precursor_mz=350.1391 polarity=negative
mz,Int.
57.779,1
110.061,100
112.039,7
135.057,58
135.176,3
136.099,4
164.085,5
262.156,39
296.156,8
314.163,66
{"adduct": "[M+Cl]-", "candidate_formulas": "C16H21N5O2 (+0.6 ppm), C10H27Cl2N7 (-2.5 ppm), C15H26ClN3O2 (-5.3 ppm), C8H26ClN9S (-7.4 ppm), C11H27FN3O4P (-8.3 ppm); 23 CHNOPSFCl formulas within 10 ppm", "formula": "C16H21N5O2", "fragments": "314.163 C16H20N5O2-; 135.057 C7H7N2O-; 110.061 C6H8NO-", "neutral_losses": "ClH (hydrogen chloride) to 314.163", "groups": "amide; alcohol; pyridine", "smiles": "Cc1ccc(C(=O)NCC2CC(c3nncn3C)CC2O)cn1", "instrument": "Bruker timsTOF Pro 2", "collision_energy": "40 eV", "ccs": "183.9"}
